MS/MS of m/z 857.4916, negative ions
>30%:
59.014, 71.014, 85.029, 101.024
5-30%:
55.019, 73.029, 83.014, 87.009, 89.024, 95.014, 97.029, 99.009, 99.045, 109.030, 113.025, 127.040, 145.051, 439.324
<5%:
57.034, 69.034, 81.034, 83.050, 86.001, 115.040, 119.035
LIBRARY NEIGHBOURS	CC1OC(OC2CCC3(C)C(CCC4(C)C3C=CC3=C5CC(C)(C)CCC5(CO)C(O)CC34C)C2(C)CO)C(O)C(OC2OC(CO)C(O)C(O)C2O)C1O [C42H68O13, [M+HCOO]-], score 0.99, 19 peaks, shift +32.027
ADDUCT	[M+HCOO]-
NEUTRAL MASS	812.4922
FORMULA	C43H72O14
FRAGMENTS	85.029 C4H5O2-, 71.014 C3H3O2-, 59.014 C2H3O2-
RDBE	8
CLASS	Prenol lipids
NP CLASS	Terpenoids > Triterpenoids > Oleanane triterpenoids
SMILES	COC1C=C2C3CC(C)(C)CCC3(CO)C(O)CC2(C)C2(C)CCC3C(C)(CO)C(OC4OC(C)C(O)C(OC5OC(CO)C(O)C(O)C5O)C4O)CCC3(C)C12
INSTRUMENT	Orbitrap ID-X
COLLISION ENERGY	60% (normalized)
